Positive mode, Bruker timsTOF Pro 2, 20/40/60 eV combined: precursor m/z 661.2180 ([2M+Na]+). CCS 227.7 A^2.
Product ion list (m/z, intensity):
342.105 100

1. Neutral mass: 319.1144
2. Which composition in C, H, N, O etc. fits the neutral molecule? C13H16F3N3O3
